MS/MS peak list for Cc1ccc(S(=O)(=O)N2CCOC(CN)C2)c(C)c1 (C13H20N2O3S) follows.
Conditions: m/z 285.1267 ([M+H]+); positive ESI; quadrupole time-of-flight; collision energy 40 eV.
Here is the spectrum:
mz,intensity
68.049,2
77.039,8
79.054,12
86.060,4
98.060,3
103.054,10
105.070,100
169.032,5
